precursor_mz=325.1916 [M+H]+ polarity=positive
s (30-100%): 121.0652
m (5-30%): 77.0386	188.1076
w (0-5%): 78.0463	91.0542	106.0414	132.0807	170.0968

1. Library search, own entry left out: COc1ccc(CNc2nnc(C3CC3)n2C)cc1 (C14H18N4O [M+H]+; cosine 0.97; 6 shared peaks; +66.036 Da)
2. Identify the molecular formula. C20H24N2O2
3. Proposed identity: 1-[3-(1-{[(4-methoxyphenyl)methyl]amino}ethyl)phenyl]pyrrolidin-2-one
4. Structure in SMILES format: COc1ccc(CNC(C)c2cccc(N3CCCC3=O)c2)cc1
5. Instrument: Bruker timsTOF Pro 2
6. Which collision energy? 20/40/60 eV combined
7. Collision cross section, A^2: 184.4
